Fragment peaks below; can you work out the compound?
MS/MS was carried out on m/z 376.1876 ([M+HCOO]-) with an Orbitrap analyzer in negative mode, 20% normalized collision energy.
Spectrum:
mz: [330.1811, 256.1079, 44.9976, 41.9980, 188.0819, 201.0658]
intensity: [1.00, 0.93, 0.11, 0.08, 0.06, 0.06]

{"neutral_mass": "331.1896", "precursor_ion": "C19H26N3O5-", "fragments": "330.1811 C18H24N3O3-, 256.1079 C14H14N3O2-, 44.9976 CHO2-", "neutral_losses": "CH2O2 (formic acid from the adduct) to 330.1811", "diagnostic_ions": "41.9980 = cyanate", "formula": "C18H25N3O3", "rdbe": "8", "groups": "amide; aniline nitrogen; carbamate; benzene ring", "smiles": "CC(C)(C)OC(=O)N1CC(Nc2ccccc2NC(=O)C2CC2)C1"}
